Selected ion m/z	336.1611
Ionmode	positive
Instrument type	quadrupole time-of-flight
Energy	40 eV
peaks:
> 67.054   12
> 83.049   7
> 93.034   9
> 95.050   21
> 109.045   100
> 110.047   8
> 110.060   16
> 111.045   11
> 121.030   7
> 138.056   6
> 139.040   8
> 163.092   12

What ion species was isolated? [M+H]+. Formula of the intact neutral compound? C18H22FNO4. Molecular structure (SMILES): O=C(NC1CCC(c2cccc(F)c2)C1)C1=CC(O)C(O)C(O)C1. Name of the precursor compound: (3R,4S,5R)-N-[3-(3-fluorophenyl)cyclopentyl]-3,4,5-trihydroxycyclohex-1-ene-1-carboxamide.
